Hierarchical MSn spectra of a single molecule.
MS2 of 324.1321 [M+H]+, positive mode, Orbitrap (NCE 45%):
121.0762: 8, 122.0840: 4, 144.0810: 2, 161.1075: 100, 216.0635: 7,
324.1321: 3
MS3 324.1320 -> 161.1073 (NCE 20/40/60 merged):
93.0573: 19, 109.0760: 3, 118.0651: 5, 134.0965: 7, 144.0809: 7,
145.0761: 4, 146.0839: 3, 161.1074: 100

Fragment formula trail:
C16H17F3N3O+ -(C6H4F3NO)-> C10H13N2+
MolecularFormula:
C16H16F3N3O
Candidate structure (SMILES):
Cc1cc(N2CCC(Oc3ccc(C(F)(F)F)cn3)C2)ccn1
